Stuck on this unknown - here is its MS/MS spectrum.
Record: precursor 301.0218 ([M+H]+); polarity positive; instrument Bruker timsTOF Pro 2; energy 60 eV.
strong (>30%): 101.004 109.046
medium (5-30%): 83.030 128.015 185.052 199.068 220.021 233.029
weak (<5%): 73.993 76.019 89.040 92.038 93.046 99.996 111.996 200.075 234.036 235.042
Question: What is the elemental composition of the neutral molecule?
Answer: C12H10ClFN2O2S
Question: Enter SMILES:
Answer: Cc1cc(S(=O)(=O)Nc2ccc(Cl)cn2)ccc1F
